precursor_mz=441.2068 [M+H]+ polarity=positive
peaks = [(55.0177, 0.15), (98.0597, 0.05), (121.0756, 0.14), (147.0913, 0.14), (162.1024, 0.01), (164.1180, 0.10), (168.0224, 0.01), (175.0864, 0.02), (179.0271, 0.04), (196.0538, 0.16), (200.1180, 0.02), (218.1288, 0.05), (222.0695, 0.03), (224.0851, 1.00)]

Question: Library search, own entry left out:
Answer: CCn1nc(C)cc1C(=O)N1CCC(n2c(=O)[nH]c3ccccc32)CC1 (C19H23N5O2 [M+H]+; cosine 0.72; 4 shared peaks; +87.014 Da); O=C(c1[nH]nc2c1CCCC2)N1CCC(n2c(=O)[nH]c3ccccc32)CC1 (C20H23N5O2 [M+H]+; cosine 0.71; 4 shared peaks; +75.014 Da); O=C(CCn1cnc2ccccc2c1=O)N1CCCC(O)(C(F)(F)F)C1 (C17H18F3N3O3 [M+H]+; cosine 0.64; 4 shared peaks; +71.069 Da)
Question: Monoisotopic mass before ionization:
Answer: 440.1994
Question: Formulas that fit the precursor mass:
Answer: C22H28N6O2S (+0.2 ppm), C11H31ClF2N10O2S (-3.1 ppm), C23H29N4O3P (+4.1 ppm); 79 CHNOPSFCl formulas within 5 ppm
Question: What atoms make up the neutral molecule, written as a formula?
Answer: C22H28N6O2S
Question: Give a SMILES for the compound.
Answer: CCN(CC)c1nc2ccsc2c(=O)n1CCC(=O)N1CCN(c2ccccn2)CC1
Question: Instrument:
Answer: Orbitrap ID-X
Question: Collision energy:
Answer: NCE 60%
